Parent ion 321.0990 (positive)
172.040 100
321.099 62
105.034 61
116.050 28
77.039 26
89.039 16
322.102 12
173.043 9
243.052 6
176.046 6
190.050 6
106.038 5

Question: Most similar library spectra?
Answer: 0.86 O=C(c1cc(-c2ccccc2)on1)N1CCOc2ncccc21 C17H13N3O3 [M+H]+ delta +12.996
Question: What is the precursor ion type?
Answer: [M+H]+
Question: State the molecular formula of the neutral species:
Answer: C17H12N4O3
Question: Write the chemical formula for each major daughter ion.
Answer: 243.052 C11H7N4O3+, 116.050 C8H6N+, 77.039 C6H5+
Question: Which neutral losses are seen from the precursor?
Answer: C6H6 (benzene) to 243.052
Question: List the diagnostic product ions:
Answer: 77.039 = phenyl
Question: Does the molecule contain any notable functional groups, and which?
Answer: methoxy; benzene ring; pyridine
Question: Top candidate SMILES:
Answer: c1ccc(-c2noc(-c3cc(-c4ccccc4)on3)n2)c(OC)n1
Question: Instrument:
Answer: Bruker timsTOF Pro 2
Question: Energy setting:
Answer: 20/40/60 eV combined
Question: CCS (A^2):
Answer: 182.2
